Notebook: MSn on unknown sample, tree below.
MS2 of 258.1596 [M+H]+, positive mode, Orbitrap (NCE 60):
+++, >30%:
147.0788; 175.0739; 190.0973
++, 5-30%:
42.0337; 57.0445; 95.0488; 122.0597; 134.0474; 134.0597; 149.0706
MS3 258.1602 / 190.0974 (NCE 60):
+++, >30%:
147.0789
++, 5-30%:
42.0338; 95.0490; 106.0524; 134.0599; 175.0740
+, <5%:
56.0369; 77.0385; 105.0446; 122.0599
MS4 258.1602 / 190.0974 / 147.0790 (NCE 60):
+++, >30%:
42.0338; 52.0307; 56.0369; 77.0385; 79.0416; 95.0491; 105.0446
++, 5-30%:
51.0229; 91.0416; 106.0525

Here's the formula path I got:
C15H20N3O+, minus C5H8 gives C10H12N3O+, minus C2H3O gives C8H9N3+
{"formula": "C15H19N3O", "smiles": "COc1ccc(-c2nc(C)nn2C2CCCC2)cc1"}
